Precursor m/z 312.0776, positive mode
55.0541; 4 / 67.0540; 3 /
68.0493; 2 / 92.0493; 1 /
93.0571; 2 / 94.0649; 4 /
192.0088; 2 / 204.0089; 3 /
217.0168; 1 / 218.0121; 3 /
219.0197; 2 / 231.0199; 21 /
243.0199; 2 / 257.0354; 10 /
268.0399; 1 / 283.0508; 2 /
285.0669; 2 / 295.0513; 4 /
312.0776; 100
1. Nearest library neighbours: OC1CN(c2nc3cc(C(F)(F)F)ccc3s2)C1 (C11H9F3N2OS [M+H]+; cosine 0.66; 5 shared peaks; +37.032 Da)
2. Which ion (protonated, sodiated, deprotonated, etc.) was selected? [M+H]+
3. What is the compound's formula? C14H12F3N3S
4. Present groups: nitrile; benzene ring; piperidine; thiazole; trifluoromethyl
5. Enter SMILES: N#CC1CCN(c2nc3ccc(C(F)(F)F)cc3s2)CC1
6. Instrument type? Orbitrap ID-X
7. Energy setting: merged NCE 20/60
